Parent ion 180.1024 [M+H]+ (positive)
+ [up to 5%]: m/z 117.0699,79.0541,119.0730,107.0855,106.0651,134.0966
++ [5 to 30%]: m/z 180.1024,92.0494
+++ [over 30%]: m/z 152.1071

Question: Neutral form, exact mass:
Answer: 179.0946
Question: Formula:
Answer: C10H13NO2
Question: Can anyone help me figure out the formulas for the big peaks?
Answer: 152.1071 C9H14NO+, 92.0494 C6H6N+
Question: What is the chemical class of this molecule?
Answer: Pyridinecarboxylic acids and derivatives
Question: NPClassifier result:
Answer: Alkaloids / Nicotinic acid alkaloids
Question: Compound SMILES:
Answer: CCCCc1ccc(C(=O)O)nc1
Question: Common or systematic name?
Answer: fusaric acid
Question: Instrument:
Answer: Orbitrap ID-X
Question: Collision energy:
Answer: NCE 30
